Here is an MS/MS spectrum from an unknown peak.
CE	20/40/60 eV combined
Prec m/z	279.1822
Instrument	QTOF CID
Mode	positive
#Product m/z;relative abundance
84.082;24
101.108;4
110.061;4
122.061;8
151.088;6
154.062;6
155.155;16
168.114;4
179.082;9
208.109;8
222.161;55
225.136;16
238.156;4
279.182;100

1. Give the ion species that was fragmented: [M+H]+
2. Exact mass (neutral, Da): 278.1743
3. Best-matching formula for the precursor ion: C14H23N4O2+
4. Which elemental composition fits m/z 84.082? C5H10N+
5. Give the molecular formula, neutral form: C14H22N4O2
6. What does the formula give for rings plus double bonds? 6
7. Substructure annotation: amide, secondary amine, piperidine
8. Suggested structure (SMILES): Cc1nonc1CC(=O)N1CCC(NC2CCC2)CC1
